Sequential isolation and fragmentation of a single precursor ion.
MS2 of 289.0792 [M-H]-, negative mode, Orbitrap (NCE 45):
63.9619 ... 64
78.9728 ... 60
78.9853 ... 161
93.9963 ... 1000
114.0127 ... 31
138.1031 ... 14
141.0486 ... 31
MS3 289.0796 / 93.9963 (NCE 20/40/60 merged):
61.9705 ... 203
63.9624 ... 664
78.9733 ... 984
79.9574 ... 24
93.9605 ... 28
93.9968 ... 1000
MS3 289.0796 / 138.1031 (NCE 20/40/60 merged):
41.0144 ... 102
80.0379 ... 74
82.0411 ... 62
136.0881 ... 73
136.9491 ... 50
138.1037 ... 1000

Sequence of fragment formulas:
C10H17N4O2S2-, minus C9H13N3S gives CH4NO2S-
Neutral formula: C10H18N4O2S2. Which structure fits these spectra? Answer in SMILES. Cc1nsc(N2CCCCC2CNS(C)(=O)=O)n1.
